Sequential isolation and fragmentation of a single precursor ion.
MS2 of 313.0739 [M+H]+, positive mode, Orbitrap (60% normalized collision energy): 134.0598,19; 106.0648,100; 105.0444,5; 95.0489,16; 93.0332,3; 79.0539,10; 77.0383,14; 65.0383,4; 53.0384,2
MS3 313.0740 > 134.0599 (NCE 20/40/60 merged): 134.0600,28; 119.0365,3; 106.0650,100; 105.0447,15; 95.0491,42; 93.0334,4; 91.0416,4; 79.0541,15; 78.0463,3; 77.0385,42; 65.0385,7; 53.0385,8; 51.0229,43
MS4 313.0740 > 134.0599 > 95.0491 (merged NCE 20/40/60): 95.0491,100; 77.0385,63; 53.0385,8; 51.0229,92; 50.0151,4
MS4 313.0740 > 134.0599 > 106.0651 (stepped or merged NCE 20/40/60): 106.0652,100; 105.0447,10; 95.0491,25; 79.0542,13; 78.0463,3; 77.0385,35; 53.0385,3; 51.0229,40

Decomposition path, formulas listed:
C17H14ClN2O2+ -(C9H6ClNO)-> C8H8NO+ -(C2HN)-> C6H7O+
C17H14ClN2O2+ -(C9H6ClNO)-> C8H8NO+ -(CO)-> C7H8N+
formula	C17H13ClN2O2
smiles	CN(C(=O)Oc1ccnc2cc(Cl)ccc12)c1ccccc1
